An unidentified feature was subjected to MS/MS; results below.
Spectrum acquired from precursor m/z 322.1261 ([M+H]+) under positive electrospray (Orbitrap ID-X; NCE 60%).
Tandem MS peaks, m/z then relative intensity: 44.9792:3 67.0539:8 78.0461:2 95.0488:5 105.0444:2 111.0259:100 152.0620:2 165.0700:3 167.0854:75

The [M+H]+ assignment implies a neutral mass of 322.1261 - 1.0073 = 321.1188 Da.
Mass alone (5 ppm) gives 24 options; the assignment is C20H19NOS, error +0.3 ppm, RDBE 12.
Formulas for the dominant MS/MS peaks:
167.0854 C13H11+, loss of C7H9NOS
111.0259 C6H7S+, loss of C14H13NO
Structural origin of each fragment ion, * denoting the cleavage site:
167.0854 *Cc1ccc(-c2ccccc2)cc1
111.0259 *CCc1cccs1
Everything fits O=C(Cc1ccc(-c2ccccc2)cc1)NCCc1cccs1, a C20H19NOS molecule.
